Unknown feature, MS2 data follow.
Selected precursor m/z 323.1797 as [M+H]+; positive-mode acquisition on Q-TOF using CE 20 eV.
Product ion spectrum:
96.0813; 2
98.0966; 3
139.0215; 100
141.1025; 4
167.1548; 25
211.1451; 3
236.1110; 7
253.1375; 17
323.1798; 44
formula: C17H26N2O2S
smiles: CCCC(=O)NCC1CCCN(C(=O)c2cc(C)sc2C)C1
name: N-{[1-(2,5-dimethylthiophene-3-carbonyl)piperidin-3-yl]methyl}butanamide
